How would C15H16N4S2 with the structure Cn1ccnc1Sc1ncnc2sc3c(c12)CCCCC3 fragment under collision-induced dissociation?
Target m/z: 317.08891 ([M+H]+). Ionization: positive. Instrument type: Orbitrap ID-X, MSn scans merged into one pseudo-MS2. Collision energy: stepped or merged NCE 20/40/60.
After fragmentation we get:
317.08871 100
203.06369 27
186.03710 9
176.05282 5
115.05405 5
115.03229 37
108.05545 20
57.05720 8
